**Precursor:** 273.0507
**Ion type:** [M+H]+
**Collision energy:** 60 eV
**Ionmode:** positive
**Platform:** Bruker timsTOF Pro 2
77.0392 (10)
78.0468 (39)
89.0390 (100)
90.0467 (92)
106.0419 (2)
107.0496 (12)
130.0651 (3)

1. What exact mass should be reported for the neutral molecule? 272.0431
2. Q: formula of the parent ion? C11H11F2N2O2S+
3. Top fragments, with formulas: 90.0467 C7H6+; 89.0390 C7H5+; 78.0468 C6H6+
4. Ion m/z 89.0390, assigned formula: C7H5+
5. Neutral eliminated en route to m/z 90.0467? C4H5F2N2O2S
6. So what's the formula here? C11H10F2N2O2S
7. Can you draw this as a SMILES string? c1cc(Cn2cccn2)ccc1S(=O)(=O)C(F)F
